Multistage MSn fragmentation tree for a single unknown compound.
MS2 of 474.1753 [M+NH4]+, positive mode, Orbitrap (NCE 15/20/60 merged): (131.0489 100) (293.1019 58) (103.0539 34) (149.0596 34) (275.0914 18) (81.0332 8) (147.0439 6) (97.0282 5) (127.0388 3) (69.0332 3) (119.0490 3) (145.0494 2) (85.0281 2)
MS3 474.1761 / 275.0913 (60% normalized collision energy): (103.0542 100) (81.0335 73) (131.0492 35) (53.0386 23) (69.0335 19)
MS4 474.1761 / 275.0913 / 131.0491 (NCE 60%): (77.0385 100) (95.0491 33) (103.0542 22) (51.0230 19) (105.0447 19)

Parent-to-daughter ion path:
C24H28NO9+, minus C9H13NO4 gives C15H15O5+, minus C6H8O4 gives C9H7O+
formula	C24H24O9
smiles	O=C(C=Cc1ccc(O)cc1)OCC1OC(OC(=O)C=Cc2ccccc2)C(O)C(O)C1O
name	1-O-Cinnamoyl-6-O-p-coumaroyl-b-D-glucopyranose
